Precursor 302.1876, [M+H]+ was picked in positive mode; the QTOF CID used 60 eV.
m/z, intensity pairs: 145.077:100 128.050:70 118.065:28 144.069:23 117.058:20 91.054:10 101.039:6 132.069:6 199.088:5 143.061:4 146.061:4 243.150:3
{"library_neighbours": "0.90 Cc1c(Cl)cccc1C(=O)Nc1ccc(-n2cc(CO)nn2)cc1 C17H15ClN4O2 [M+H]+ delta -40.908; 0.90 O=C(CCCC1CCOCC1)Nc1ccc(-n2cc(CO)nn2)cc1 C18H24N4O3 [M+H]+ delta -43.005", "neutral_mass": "301.1790", "candidate_formulas": "C8H25FN7O2P (+3.9 ppm), C17H23N3O2 (+4.3 ppm), C14H24F5N (-8.5 ppm); 17 CHNOPSFCl formulas within 10 ppm", "formula": "C17H23N3O2", "smiles": "CCC(C)(C)C(=O)Nc1ccc2ccn(CC(=O)NC)c2c1"}
